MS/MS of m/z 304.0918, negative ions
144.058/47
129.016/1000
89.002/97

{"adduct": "[M-H]-", "formula": "C15H13F2N3O2", "fragments": "129.016 C6H3F2O-, 89.002 C6HO-", "smiles": "N#Cc1ccc(NCC(O)COc2ccc(F)c(F)c2)nc1", "instrument": "Bruker timsTOF Pro 2", "collision_energy": "stepped 20/40/60 eV", "ccs": "178.7"}
